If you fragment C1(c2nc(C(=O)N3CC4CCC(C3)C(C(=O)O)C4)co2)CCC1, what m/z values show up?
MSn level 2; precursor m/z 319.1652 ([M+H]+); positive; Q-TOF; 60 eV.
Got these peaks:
M/Z	rel_int	label
65.0388	3	C5H5+
67.0546	14	C5H7+
89.0388	27	C7H5+
90.0466	8	C7H6+
94.0649	8	C6H8N+
95.0606	3	C5H7N2+
122.0241	13	C6H4NO2+
122.0604	11	C7H8NO+
125.0158	100
127.0129	14
150.0562	37	C8H8NO2+
